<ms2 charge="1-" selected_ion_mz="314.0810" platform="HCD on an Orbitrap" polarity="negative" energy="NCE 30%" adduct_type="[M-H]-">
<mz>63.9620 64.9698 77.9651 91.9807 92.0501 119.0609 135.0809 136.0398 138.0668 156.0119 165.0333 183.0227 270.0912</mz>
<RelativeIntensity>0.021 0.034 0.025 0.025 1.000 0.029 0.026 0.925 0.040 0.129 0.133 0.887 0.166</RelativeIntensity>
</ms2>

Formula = C12H17N3O5S
Fragments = 270.0912 C11H16N3O3S-; 183.0227 C7H7N2O2S-; 165.0333 C4H9N2O3S-; 136.0398 C7H6NO2-; 92.0501 C6H6N-; 64.9698 HO2S-
Smiles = O=C(O)c1cccc(CCNS(=O)(=O)N2CCOCC2)n1
